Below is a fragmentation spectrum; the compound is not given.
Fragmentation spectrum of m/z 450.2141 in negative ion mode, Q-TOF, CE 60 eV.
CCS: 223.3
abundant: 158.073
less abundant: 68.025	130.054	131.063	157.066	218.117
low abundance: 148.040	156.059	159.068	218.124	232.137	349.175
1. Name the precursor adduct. [M+HCOO]-
2. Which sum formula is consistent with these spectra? C23H27N5O2
3. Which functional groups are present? amide, aniline nitrogen, benzene ring, morpholine
4. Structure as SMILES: Cc1cc(CNc2ccc(C(=O)N3CC(C)OC(C)C3)cc2)ccc1-n1cncn1
